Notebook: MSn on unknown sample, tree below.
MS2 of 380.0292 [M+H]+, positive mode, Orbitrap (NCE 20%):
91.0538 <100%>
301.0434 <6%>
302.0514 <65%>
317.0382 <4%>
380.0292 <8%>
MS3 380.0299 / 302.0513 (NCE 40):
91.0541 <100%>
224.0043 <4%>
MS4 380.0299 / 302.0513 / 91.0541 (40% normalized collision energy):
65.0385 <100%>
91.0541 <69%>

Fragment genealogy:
C16H15ClN3O2S2+, minus CH2O2S gives C15H13ClN3S+, minus C8H6ClN3S gives C7H7+
What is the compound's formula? C16H14ClN3O2S2. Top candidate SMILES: S(C)(=O)(=O)n1nc(-c2ccc(Cl)cc2)nc1SCc1ccccc1.
